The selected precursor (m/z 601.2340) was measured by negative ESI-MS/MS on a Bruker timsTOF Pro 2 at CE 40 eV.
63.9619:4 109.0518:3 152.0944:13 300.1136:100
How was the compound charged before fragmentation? [2M-H]-
Molecular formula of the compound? C11H19N5O3S
What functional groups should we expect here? sulfonamide; piperazine
Which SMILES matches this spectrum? O=S(=O)(CC1CCOC1)N1CCN(c2nc[nH]n2)CC1
Compound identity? 1-[(oxolan-3-yl)methanesulfonyl]-4-(1H-1,2,4-triazol-3-yl)piperazine
